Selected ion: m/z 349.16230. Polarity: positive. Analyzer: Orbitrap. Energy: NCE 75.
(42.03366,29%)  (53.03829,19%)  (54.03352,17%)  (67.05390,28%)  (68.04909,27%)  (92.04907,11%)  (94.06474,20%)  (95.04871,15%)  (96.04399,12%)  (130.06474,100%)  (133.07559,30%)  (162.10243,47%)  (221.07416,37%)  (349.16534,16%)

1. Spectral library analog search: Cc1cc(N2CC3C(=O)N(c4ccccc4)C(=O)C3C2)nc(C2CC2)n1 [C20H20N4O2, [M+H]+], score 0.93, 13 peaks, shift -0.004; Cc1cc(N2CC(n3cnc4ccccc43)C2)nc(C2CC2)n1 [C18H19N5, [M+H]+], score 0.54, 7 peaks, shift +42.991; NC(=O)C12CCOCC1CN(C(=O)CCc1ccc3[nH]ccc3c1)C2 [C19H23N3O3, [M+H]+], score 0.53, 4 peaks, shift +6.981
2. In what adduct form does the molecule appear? [M+Na]+
3. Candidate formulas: C13H23ClN8 (-1.0 ppm), C14H27FO7 (-3.1 ppm), C11H27N4O5P (+3.6 ppm), C18H22N4O2 (-3.7 ppm); 18 CHNOPSFCl formulas within 5 ppm
4. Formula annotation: C18H22N4O2
5. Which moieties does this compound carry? amide; pyridine; pyrrolidine
6. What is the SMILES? O=C(CC1CCCC1)N1CCC(c2nc(-c3ccncc3)no2)C1
7. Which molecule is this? 2-CYCLOPENTYL-1-{3-[3-(PYRIDIN-4-YL)-1,2,4-OXADIAZOL-5-YL]PYRROLIDIN-1-YL}ETHAN-1-ONE
